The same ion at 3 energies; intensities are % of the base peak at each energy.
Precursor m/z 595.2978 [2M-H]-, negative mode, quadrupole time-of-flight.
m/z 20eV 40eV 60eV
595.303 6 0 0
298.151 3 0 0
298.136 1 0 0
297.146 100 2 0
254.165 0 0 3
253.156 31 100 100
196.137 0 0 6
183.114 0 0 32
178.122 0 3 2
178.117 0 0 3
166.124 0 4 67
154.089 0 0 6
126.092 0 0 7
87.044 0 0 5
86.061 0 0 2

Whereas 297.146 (C14H21N2O5-) is the most intense fragment under gentle conditions, 253.156 (C13H21N2O3-) prevails under harsh ones.
Fragments	297.146 C14H21N2O5-, 253.156 C13H21N2O3-, 183.114 C9H15N2O2-, 166.124 C10H16NO-
Formula	C14H22N2O5
Smiles	CNC(=O)C12CCOCC1CN(C(=O)C(C)(C)C(=O)O)C2
